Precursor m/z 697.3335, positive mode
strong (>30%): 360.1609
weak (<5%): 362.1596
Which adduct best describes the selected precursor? [2M+Na]+
Monoisotopic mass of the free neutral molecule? 337.1712
Which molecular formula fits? C18H27NO3S
Instrument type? Bruker timsTOF Pro 2
CE: 40 eV
CCS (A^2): 256.5
